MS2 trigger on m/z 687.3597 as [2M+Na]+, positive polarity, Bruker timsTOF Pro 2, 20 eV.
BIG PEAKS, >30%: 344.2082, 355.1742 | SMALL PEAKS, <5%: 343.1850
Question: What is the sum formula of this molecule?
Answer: C17H24N4O3
Question: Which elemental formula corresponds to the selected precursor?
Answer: C34H48N8NaO6+
Question: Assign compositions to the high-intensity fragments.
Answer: 355.1742 C17H24N4NaO3+
